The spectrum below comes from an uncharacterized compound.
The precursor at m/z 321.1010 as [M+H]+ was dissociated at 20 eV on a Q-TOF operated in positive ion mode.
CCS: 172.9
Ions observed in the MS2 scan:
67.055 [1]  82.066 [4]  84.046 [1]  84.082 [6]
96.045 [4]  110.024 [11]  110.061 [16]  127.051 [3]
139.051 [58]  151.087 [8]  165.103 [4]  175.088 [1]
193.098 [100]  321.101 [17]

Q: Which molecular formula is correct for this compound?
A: C16H17ClN2O3
Q: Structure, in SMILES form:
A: o1nc(C(=O)N2CCC(Oc3ccccc3Cl)CC2)cc1C
